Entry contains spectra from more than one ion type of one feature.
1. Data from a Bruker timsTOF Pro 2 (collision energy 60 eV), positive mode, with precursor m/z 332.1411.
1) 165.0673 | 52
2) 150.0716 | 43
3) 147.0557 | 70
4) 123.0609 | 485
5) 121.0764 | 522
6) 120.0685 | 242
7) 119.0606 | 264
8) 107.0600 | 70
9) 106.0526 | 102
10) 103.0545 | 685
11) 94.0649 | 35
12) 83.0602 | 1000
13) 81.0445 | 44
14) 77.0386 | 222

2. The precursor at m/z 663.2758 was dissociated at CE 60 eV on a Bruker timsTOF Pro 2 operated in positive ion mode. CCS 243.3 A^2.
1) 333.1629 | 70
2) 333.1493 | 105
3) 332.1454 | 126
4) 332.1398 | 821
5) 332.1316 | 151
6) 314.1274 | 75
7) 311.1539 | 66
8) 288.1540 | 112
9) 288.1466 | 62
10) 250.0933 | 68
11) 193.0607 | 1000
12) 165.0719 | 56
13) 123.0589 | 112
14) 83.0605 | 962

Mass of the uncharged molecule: 331.1338 from 332.1411 as [M+H]+, 331.1343 from 663.2758 as [2M+H]+.
{"formula": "C17H18FN3O3", "fragments": "from the [2M+H]+ precursor, 193.0607 C9H9N2O3+, 123.0589 C8H8F+, 83.0605 C4H7N2+", "smiles": "Cn1ccnc1C1C(C(=O)O)CC(=O)N1CCc1ccccc1F"}
